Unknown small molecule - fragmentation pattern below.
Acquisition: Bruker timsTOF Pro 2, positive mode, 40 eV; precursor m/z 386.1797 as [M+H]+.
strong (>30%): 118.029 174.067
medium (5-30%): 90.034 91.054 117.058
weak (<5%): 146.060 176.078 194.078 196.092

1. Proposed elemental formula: C20H21F2N5O
2. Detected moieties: amide, aniline nitrogen, benzene ring, pyrrolidine, aryl fluoride
3. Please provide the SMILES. O=C(NCC1CCN(c2ccc(F)c(F)c2)C1)c1ccc2c(c1)nnn2CC
